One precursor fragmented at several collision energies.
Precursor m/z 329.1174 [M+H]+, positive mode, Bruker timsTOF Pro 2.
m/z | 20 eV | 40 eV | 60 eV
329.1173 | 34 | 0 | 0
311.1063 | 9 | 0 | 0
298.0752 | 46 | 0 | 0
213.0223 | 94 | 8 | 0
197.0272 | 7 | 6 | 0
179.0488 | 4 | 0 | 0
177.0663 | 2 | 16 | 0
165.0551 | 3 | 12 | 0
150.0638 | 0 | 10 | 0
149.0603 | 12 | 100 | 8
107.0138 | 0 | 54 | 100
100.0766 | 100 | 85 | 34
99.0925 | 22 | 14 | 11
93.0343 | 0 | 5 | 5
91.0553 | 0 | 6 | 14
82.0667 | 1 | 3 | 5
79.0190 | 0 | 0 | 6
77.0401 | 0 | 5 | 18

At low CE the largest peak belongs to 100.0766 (C5H10NO+); by high CE, 107.0138 (C6H3O2+) is largest.
{"formula": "C14H20N2O5S", "smiles": "CNC(=O)CCCNS(=O)(=O)c1ccc2c(c1)OCCCO2"}
